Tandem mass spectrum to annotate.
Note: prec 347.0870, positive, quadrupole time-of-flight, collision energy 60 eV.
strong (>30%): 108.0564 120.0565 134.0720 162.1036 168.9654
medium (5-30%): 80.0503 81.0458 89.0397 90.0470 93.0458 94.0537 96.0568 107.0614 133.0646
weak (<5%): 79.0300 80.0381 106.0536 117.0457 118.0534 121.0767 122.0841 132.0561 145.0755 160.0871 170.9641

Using [M+H]+, the arithmetic 347.0870 - 1.0073 gives 346.0797 Da for M.
The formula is C16H19BrN4 (+1.2 ppm, RDBE 9).
Identify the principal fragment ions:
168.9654 C7H6Br+, loss of C9H14N4
162.1036 C9H12N3+, loss of C7H8BrN
134.0720 C7H8N3+, loss of C9H12BrN
120.0565 C6H6N3+, loss of C10H14BrN
108.0564 C5H6N3+, loss of C11H14BrN
The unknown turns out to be N-[(2-bromophenyl)methyl]-1-(pyridazin-3-yl)piperidin-3-amine; its formula is C16H19BrN4 and its SMILES is Brc1ccccc1CNC1CCCN(c2cccnn2)C1.
